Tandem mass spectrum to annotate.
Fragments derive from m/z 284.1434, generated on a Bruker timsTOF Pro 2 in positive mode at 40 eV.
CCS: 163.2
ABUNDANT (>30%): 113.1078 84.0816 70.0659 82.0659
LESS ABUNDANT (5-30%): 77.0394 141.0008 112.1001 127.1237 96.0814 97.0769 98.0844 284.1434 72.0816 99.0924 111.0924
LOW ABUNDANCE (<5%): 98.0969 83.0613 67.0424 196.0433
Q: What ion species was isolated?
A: [M+H]+
Q: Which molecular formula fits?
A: C13H21N3O2S
Q: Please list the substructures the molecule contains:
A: tertiary amine, sulfonamide, benzene ring, piperazine
Q: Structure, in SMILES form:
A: CN1CCN(C)C(CNS(=O)(=O)c2ccccc2)C1
